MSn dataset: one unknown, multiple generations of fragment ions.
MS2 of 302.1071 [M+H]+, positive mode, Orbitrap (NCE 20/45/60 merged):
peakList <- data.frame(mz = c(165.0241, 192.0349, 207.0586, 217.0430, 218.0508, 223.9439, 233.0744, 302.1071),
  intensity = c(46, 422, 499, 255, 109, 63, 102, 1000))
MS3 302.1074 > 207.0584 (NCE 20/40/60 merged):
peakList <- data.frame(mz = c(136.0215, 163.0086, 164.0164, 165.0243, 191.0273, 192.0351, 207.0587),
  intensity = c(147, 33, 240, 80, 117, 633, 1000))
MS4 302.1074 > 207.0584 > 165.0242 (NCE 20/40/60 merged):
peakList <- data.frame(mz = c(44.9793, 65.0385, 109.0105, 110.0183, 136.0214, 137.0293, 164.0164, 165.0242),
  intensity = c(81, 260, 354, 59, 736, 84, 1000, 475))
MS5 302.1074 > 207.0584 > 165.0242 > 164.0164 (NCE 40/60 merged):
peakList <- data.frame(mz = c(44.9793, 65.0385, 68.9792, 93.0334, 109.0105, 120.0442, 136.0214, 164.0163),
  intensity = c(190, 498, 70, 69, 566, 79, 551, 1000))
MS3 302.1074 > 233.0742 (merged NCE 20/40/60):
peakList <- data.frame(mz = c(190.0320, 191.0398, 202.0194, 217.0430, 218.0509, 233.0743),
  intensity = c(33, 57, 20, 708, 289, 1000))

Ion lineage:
C14H16N5OS+ -(C4H5N3)-> C10H11N2OS+ -(C2H4N)-> C8H7NOS+ -(H)-> C8H6NOS+
C14H16N5OS+ -(C2H3N3)-> C12H13N2OS+
- Formula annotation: C14H15N5OS
- What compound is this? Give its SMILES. s1c(N2CC(n3nccn3)C2)nc2c(OC)ccc(C)c12
